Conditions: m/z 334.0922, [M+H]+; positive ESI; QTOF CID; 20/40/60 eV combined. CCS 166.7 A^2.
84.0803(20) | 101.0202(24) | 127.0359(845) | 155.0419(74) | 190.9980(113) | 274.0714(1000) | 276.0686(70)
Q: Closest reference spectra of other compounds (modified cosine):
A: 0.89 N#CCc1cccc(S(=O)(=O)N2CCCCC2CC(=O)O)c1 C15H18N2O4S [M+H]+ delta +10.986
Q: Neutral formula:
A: C14H17F2NO4S
Q: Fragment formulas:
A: 276.0686 C14H14NO3S+; 274.0714 C12H14F2NO2S+; 190.9980 C7H5F2O2S+; 127.0359 C7H5F2+
Q: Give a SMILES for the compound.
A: O=C(O)CC1CCCCN1S(=O)(=O)c1cccc(C(F)F)c1
